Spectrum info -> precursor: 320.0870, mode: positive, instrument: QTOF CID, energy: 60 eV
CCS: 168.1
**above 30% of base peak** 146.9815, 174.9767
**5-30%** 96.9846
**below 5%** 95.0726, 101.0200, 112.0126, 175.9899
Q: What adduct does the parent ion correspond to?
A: [M+H]+
Q: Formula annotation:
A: C14H16ClF2NO3
Q: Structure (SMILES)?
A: O=C(c1cc(F)c(Cl)cc1F)N1CC(CO)C(CCO)C1
